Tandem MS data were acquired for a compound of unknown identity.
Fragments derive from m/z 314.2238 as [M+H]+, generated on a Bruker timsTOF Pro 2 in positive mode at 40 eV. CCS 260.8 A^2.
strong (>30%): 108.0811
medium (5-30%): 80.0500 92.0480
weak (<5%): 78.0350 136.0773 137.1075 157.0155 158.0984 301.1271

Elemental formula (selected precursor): C19H28N3O+
Peak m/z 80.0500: C5H6N+
Determine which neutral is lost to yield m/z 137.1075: C11H15NO
Molecular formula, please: C19H27N3O
Which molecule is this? 3-[(1-ethyl-1H-pyrrol-3-yl)methyl]-3-methyl-1-(1-phenylbutan-2-yl)urea
SMILES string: CCC(Cc1ccccc1)NC(=O)N(C)Cc1ccn(CC)c1
